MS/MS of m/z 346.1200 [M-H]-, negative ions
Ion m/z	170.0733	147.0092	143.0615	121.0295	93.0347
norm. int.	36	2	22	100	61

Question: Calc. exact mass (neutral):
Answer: 347.1270
Question: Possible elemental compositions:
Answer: C20H17N3O3 (+0.8 ppm), C11H27FN3O2PS2 (+1.9 ppm), C9H25N5O5S2 (-7.0 ppm), C15H23FNO5P (-7.2 ppm); 76 CHNOPSFCl formulas within 10 ppm
Question: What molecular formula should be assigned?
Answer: C20H17N3O3
Question: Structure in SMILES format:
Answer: O=C(Cc1ccc2c(c1)OCCO2)Nc1cnc(-c2ccccc2)nc1
Question: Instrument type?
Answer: Bruker timsTOF Pro 2
Question: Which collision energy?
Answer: 60 eV
Question: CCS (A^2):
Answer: 204.2
